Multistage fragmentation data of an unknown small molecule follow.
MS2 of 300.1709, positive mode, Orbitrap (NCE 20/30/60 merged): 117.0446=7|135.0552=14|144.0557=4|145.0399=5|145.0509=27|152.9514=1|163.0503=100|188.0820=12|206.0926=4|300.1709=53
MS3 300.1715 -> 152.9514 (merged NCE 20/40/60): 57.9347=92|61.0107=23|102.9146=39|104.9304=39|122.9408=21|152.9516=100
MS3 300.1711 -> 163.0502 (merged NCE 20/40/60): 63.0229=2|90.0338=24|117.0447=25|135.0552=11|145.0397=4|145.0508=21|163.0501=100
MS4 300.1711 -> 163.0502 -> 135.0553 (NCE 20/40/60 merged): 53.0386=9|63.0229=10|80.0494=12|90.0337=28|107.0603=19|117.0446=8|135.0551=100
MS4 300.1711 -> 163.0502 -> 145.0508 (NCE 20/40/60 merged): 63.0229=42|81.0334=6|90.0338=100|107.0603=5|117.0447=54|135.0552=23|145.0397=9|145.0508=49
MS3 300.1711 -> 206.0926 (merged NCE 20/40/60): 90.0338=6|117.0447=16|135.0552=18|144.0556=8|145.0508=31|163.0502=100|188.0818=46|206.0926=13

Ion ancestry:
C17H22N3O2+ -(C7H10)-> C10H12N3O2+
- What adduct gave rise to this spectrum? [M+H]+
- Top-ranked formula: C17H21N3O2
- SMILES: O=C(c1cccc2[nH]cnc12)N1CCOCC2(CCCC2)C1
